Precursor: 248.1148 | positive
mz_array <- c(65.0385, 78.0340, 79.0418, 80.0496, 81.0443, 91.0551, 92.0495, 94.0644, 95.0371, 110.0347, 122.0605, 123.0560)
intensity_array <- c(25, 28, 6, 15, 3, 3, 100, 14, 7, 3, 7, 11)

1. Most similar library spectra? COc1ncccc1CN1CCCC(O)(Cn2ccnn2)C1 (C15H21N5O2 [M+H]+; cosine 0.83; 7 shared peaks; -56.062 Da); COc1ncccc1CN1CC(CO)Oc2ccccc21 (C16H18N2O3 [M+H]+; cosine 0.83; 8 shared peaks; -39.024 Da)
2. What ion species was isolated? [M+H]+
3. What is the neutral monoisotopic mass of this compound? 247.1069
4. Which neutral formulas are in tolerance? C11H13N5O2 (+2.4 ppm), C9H18N3O3P (-4.3 ppm), C8H17ClF3N3 (+4.9 ppm), C10H18ClN3O2 (-5.0 ppm); 10 CHNOPSFCl formulas within 10 ppm
5. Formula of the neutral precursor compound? C11H13N5O2
6. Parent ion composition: C11H14N5O2+
7. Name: 1-[(2-methoxypyridin-3-yl)methyl]-3-(1H-pyrazol-4-yl)urea
8. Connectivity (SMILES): COc1ncccc1CNC(=O)Nc1cn[nH]c1
9. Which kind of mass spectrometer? Bruker timsTOF Pro 2
10. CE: 60 eV
11. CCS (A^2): 157.7
